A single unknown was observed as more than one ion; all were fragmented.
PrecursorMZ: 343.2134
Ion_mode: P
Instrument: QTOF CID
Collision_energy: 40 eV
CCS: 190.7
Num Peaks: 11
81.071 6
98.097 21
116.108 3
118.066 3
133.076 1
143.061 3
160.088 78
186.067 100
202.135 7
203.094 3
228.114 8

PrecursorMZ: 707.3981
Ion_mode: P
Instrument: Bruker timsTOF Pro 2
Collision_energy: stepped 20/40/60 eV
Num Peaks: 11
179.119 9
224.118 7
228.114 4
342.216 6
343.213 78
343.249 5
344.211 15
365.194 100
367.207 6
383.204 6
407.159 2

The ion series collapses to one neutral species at 342.2061 from 343.2134 as [M+H]+, 342.2044 from 707.3981 as [2M+Na]+.
Which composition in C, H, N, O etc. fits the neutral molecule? C19H26N4O2
Determine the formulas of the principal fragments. from the [2M+Na]+ precursor, 365.194 C19H26N4NaO2+, 228.114 C13H14N3O+
Compound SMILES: CC(C)n1nc(-c2ccccc2)cc1NC(=O)NC1CCCCC1O
Common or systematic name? 1-[(1R,2R)-2-hydroxycyclohexyl]-3-[3-phenyl-1-(propan-2-yl)-1H-pyrazol-5-yl]urea
